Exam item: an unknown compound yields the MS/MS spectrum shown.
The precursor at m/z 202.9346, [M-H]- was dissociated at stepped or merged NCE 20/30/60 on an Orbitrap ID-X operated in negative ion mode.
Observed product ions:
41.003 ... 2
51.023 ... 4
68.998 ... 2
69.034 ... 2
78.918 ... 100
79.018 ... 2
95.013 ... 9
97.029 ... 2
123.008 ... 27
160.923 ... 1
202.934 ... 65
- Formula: C6H5BrO3
- Proposed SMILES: Oc1cc(O)c(Br)c(O)c1
- State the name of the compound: 2-bromobenzene-1,3,5-triol
